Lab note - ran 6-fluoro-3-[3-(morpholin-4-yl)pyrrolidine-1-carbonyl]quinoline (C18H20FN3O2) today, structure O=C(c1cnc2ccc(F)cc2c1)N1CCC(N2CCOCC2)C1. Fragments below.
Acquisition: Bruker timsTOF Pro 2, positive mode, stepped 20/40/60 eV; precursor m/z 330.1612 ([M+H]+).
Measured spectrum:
over 30%: 146.041,174.036,243.094,330.162
5 to 30%: 119.029,126.034,176.052,302.131
up to 5%: 99.023,154.040,155.118
Collision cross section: 178.3
